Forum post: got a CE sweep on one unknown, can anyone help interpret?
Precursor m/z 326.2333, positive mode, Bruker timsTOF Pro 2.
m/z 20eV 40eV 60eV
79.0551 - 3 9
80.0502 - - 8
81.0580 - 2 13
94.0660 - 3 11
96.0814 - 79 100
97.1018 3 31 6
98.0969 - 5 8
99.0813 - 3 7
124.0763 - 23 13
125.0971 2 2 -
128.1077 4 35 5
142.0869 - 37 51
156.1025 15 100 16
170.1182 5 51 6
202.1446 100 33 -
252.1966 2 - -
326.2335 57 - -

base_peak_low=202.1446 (C10H20NO3+); base_peak_high=96.0814 (C6H10N+)
Precursor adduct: [M+H]+. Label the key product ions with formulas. 202.1446 C10H20NO3+; 170.1182 C9H16NO2+; 156.1025 C8H14NO2+; 142.0869 C7H12NO2+; 128.1077 C7H14NO+; 124.0763 C7H10NO+; 97.1018 C7H13+; 96.0814 C6H10N+. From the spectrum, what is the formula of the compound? C18H31NO4. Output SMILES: CCOC(=O)C1(COC)CCN(C(=O)CC2CCCCC2)CC1.
